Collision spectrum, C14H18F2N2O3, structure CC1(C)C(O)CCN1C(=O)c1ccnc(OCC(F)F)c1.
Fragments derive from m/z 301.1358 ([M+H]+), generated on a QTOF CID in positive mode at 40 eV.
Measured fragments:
<mass_to_charge>122.0244 124.0765 158.0419 159.0494 160.0567 173.0659 186.0367 201.0841 203.0631 215.0631 229.0783 301.1361</mass_to_charge>
<i>0.11 0.18 0.35 0.31 0.18 0.09 0.79 0.13 0.14 1.00 0.12 0.59</i>
Ion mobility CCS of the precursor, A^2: 171.5
